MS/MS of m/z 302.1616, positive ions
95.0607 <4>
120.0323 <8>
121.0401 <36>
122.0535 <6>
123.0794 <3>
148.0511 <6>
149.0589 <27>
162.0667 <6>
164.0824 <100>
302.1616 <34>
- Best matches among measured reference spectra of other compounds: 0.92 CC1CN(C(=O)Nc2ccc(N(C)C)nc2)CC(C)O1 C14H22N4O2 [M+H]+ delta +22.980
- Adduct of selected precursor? [M+H]+
- Determine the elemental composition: C15H19N5O2
- Give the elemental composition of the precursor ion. C15H20N5O2+
- What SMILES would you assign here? COc1ncccc1CNC(=O)Nc1ccc(N(C)C)nc1
- Which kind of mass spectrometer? Bruker timsTOF Pro 2
- CE: 20/40/60 eV combined
- CCS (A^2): 178.0
